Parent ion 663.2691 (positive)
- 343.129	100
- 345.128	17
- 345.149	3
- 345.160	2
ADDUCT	[2M+Na]+
NEUTRAL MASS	320.1404
FORMULA	C16H21ClN4O
FRAGMENTS	343.129 C16H21ClN4NaO+
RDBE	8
INSTRUMENT	Bruker timsTOF Pro 2
COLLISION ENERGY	40 eV
CCS	247.8
